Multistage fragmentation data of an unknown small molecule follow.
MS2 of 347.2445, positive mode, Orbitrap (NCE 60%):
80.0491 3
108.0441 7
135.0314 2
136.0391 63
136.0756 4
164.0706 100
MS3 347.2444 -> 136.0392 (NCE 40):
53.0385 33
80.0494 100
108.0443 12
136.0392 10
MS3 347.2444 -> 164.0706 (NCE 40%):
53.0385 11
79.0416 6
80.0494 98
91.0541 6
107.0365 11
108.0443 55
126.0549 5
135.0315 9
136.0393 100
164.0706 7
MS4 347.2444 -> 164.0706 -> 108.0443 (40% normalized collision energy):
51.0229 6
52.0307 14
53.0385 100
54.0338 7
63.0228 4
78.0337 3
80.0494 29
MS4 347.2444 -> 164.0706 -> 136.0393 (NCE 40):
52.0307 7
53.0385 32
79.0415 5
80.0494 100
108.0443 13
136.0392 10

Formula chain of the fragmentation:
C19H31N4O2+ -(C12H25N3)-> C7H6NO2+
C19H31N4O2+ -(C10H21N3)-> C9H10NO2+ -(C3H4O)-> C6H6NO+
C19H31N4O2+ -(C10H21N3)-> C9H10NO2+ -(C2H4)-> C7H6NO2+
- Precursor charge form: [M+H]+
- Elemental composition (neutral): C19H30N4O2
- Best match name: (4-amino-3-ethoxyphenyl)(4-(4-methylpiperazin-1-yl)piperidin-1-yl)methanone
- Which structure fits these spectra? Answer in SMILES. CCOc1cc(C(=O)N2CCC(N3CCN(C)CC3)CC2)ccc1N
